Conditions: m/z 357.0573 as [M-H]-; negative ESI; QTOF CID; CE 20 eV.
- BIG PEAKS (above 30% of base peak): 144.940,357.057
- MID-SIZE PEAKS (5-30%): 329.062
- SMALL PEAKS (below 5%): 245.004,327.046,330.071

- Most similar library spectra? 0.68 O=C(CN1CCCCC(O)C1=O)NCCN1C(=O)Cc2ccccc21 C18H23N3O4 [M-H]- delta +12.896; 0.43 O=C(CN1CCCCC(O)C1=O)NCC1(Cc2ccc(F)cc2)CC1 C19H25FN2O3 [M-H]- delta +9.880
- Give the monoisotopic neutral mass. 358.0641
- Which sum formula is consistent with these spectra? C13H19BrN4O3
- From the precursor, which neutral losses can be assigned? CO (carbon monoxide) to 329.062
- What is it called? N-[2-(4-bromo-1H-pyrazol-1-yl)ethyl]-2-(3-hydroxy-2-oxoazepan-1-yl)acetamide
- Structure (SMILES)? O=C(CN1CCCCC(O)C1=O)NCCn1cc(Br)cn1
